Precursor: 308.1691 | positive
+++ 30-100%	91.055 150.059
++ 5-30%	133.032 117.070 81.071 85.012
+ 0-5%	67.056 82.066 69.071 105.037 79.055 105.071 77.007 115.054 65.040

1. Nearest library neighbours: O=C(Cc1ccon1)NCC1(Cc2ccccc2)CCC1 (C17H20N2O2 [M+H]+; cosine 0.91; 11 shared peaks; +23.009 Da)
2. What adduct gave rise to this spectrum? [M+H]+
3. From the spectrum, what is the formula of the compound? C17H25NO2S
4. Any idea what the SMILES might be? O=S1(=O)CCCC1CNC1CCC(Cc2ccccc2)C1
5. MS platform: Bruker timsTOF Pro 2
6. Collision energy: 40 eV
7. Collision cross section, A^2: 176.9
